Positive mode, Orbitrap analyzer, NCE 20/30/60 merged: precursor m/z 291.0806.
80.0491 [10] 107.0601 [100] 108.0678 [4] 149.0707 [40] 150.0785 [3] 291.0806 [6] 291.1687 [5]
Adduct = [M+H]+
Neutral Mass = 290.0725
Formula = C14H14N2O3S
Smiles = CC(=O)Nc1ccc(NS(=O)(=O)c2ccccc2)cc1
Name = N-{4-[(phenylsulfonyl)amino]phenyl}acetamide
